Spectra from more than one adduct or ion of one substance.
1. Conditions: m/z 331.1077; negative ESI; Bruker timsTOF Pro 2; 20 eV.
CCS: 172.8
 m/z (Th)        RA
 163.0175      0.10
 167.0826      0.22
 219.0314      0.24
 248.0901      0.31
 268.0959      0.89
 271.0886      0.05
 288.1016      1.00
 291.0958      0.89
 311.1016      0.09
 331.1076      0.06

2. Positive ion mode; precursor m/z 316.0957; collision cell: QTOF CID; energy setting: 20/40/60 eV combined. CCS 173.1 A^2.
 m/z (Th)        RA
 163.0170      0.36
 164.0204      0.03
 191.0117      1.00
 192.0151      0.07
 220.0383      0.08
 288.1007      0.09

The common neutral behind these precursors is 332.1150 from 331.1077 as [M-H]-; 332.1150 from 316.0957 as [M+H-NH3]+.
Which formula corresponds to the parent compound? C15H16F4N2O2. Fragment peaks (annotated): from the [M+H-NH3]+ precursor, 288.1007 C14H14F4NO+, 220.0383 C9H6F4NO+, 191.0117 C8H3F4O+, 163.0170 C7H3F4+. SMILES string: NC(=O)CN(C(=O)c1ccc(F)c(C(F)(F)F)c1)C1CCCC1.
